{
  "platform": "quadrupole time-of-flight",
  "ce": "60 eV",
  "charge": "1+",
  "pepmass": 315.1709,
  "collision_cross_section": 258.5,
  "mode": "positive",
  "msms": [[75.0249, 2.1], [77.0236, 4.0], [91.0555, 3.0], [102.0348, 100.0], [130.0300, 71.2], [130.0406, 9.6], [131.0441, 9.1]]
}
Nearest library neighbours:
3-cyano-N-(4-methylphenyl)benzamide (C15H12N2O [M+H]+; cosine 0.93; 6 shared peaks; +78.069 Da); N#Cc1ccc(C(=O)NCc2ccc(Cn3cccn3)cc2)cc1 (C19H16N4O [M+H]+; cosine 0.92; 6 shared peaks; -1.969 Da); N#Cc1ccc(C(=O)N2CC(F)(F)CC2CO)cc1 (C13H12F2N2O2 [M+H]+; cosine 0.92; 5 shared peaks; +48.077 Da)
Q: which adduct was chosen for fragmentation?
[M+H]+
Formulas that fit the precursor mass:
C15H23FN2O4 (-1.8 ppm), C18H22N2O3 (+1.8 ppm), C15H26ClF3O (+3.8 ppm), C12H24F2N2O5 (-5.4 ppm), C18H22F4 (-6.8 ppm); 36 CHNOPSFCl formulas within 10 ppm
Elemental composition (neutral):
C18H22N2O3
Ion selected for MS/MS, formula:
C18H23N2O3+
What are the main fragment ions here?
130.0406 C9H6O+, 130.0300 C8H4NO+, 102.0348 C7H4N+
Unsaturation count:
9
Can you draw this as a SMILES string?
O=C(c1ccc(C#N)cc1)N1CCOCC1C1CCCC1OC
